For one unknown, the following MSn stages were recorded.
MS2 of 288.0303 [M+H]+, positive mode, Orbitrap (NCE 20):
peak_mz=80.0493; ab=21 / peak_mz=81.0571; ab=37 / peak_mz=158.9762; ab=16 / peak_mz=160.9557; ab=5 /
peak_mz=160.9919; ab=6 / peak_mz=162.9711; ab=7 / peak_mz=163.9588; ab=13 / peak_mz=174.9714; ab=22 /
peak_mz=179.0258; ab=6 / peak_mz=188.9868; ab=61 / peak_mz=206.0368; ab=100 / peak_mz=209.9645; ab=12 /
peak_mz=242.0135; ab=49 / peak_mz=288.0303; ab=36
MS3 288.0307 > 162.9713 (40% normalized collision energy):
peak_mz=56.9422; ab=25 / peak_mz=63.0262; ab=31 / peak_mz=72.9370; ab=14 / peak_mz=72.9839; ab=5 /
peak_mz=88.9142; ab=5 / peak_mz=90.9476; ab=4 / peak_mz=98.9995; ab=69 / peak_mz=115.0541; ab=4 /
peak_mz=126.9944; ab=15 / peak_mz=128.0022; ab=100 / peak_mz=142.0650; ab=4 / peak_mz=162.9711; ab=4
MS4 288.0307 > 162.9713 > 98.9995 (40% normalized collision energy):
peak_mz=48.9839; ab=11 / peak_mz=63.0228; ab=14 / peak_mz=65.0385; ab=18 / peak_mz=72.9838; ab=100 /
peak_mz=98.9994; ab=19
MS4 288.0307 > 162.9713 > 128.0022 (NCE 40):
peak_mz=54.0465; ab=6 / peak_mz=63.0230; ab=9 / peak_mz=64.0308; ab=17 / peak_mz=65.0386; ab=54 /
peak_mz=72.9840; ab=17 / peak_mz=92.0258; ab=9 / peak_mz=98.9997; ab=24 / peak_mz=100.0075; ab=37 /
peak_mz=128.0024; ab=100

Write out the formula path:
C11H12Cl2N3O2+ -(C5H7N3O)-> C6H5Cl2O+ -(CHClO)-> C5H4Cl+
C11H12Cl2N3O2+ -(C5H7N3O)-> C6H5Cl2O+ -(Cl)-> C6H5ClO+
1. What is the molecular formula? C11H11Cl2N3O2
2. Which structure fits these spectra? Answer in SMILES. OCc1cn(CCOc2c(Cl)cccc2Cl)nn1
